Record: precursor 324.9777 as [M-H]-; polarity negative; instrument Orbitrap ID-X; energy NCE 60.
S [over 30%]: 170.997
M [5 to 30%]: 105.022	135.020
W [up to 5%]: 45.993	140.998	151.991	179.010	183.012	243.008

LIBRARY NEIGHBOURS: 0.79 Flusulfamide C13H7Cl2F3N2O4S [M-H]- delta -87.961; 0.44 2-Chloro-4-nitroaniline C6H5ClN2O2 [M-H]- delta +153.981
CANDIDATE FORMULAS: C15H6F4S2 (+0.8 ppm), C14H5F3O4S (-3.3 ppm), C13H8Cl2N2O4 (-3.5 ppm), C9H11O9PS (-3.6 ppm); 50 CHNOPSFCl formulas within 5 ppm
FORMULA: C13H8Cl2N2O4
PRECURSOR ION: C13H7Cl2N2O4-
FRAGMENTS: 170.997 C6H4ClN2O2-; 135.020 C6H3N2O2-
CLASS: Benzenoids > Benzene and substituted derivatives > Anilides
GROUPS: amide, phenol, nitro, benzene ring, aryl chloride
SMILES: c1cc([N+](=O)[O-])cc(Cl)c1NC(=O)c1cc(Cl)ccc1O
NAME: niclosamide
